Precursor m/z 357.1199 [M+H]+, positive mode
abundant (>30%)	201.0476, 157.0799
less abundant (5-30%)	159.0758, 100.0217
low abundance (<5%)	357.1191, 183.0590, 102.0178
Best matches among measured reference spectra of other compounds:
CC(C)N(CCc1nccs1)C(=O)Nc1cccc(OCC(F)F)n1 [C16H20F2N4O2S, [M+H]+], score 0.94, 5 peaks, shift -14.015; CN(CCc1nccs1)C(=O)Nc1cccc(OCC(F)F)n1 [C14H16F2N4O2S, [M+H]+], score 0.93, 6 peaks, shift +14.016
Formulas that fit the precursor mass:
C15H18F2N4O2S (+2.2 ppm), C10H18F6N4OS (+5.8 ppm), C22H16N2O3 (-9.7 ppm); 102 CHNOPSFCl formulas within 10 ppm
What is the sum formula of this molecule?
C15H18F2N4O2S
Molecular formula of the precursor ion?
C15H19F2N4O2S+
Interpreted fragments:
157.0799 C7H13N2S+, 100.0217 C4H6NS+
Structure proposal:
CCN(CCc1nccs1)C(=O)Nc1cccc(OCC(F)F)n1
Which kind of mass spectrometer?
Bruker timsTOF Pro 2
Energy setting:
20 eV
CCS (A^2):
179.5
